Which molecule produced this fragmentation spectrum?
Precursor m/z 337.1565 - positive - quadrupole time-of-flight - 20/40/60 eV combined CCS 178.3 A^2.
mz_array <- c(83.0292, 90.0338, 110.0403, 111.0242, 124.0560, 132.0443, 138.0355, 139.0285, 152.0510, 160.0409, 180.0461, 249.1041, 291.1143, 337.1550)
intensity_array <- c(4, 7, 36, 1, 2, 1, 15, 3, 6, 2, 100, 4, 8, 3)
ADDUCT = [M+H]+
FORMULA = C17H21FN2O4
SMILES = CCOC(=O)CCN(C(=O)c1ccc(F)c(NC(C)=O)c1)C1CC1
